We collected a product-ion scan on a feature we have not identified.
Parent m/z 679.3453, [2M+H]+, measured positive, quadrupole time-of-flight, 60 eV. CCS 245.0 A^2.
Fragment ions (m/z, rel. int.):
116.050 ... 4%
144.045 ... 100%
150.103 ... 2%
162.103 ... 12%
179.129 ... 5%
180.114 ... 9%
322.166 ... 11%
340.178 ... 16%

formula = C18H21N5O2
groups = amide, alcohol, benzene ring, indole
smiles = Cn1cnnc1C1CC(O)C(CNC(=O)c2cccc3[nH]ccc23)C1
name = N-{[(1R,2R,4S)-2-hydroxy-4-(4-methyl-4H-1,2,4-triazol-3-yl)cyclopentyl]methyl}-1H-indole-4-carboxamide
